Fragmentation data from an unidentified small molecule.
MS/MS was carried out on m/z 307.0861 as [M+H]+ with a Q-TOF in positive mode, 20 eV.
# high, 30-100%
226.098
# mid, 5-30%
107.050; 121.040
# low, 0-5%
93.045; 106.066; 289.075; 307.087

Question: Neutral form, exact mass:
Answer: 306.0787
Question: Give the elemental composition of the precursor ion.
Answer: C13H15N4O3S+
Question: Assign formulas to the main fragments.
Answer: 226.098 C13H12N3O+; 121.040 C6H5N2O+; 106.066 C7H8N+
Question: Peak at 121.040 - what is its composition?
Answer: C6H5N2O+
Question: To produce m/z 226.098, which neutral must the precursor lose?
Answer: H3NO2S
Question: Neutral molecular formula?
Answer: C13H14N4O3S
Question: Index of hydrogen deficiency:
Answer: 9
Question: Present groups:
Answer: amide; sulfonamide; benzene ring
Question: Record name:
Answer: 5-methyl-N-[4-(sulfamoylmethyl)phenyl]pyrazine-2-carboxamide
Question: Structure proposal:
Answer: N(C(=O)c1cnc(C)cn1)c1ccc(CS(N)(=O)=O)cc1
